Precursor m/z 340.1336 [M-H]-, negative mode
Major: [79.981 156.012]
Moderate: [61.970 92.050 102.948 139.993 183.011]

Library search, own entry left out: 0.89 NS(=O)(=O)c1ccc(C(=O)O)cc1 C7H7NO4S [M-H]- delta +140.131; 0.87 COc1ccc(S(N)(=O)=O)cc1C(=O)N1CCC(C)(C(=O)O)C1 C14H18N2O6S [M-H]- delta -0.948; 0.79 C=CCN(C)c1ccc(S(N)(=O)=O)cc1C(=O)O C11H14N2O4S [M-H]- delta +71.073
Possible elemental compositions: C15H23N3O4S (-0.1 ppm), C15H20F5NO2 (-1.6 ppm), C10H24ClN7O2S (+2.4 ppm); 28 CHNOPSFCl formulas within 5 ppm
Elemental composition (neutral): C15H23N3O4S
Based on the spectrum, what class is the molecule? Benzene and substituted derivatives / Benzenesulfonamides
Predicted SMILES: c1cc(OC)c(C(=O)NCC2CCCN2CC)cc1S(N)(=O)=O
What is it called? Levosulpiride
Instrument: Orbitrap ID-X
CE: 60% (normalized)
